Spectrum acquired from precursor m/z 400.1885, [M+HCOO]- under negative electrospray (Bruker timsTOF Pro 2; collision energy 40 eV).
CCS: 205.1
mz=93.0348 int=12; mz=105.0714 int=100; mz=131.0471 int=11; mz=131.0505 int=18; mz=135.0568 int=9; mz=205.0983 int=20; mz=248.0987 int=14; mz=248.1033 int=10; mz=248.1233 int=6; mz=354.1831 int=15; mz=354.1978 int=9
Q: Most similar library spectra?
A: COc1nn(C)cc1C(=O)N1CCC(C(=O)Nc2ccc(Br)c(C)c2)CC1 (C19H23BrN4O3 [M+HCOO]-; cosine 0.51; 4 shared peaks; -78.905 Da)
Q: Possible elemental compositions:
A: C14H31Cl2N5O (-0.8 ppm), C11H27FN7O3P (+1.7 ppm), C20H25N3O3 (+2.0 ppm); 43 CHNOPSFCl formulas within 10 ppm
Q: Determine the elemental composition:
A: C20H25N3O3
Q: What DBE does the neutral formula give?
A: 10
Q: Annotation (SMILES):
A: Cc1ccccc1CC(=O)NCC1CC(c2nc(C3CC3)no2)CC1O
